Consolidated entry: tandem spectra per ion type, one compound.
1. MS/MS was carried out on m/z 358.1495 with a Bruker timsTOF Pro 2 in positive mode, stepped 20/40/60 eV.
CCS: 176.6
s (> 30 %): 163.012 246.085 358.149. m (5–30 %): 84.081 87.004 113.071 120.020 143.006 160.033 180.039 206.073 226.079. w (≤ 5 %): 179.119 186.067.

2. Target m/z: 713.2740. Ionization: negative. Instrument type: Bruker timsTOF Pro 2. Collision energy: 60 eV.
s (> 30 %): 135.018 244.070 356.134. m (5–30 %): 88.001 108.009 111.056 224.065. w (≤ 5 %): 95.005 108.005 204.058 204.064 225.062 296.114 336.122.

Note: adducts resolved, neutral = 357.1422 from 358.1495 as [M+H]+, 357.1406 from 713.2740 as [2M-H]-.
Question: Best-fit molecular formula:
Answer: C15H18F3N5O2
Question: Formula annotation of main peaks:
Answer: from the [M+H]+ precursor, 246.085 C10H11F3N3O+, 163.012 C5H2F3N2O+, 120.020 C5H2N3O+, 113.071 C5H9N2O+, 84.081 C5H10N+
Question: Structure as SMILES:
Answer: CCn1cc(OC2CCCC2NC(=O)c2[nH]ncc2C(F)(F)F)cn1
